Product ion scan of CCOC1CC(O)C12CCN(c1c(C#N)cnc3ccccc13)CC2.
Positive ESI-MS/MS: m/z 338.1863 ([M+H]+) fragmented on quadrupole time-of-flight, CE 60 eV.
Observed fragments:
69.070	8% <C5H9+>
77.039	16% <C6H5+>
79.054	8% <C6H7+>
97.066	22% <C6H9O+>
116.050	9%
128.050	6% <C9H6N+>
143.060	10% <C9H7N2+>
154.053	15% <C10H6N2+>
155.061	22% <C10H7N2+>
170.072	75% <C10H8N3+>
181.064	62%
182.072	100% <C11H8N3+>
221.108	6% <C15H13N2+>
233.097	9%
236.119	10% <C15H14N3+>
266.129	17% <C16H16N3O+>
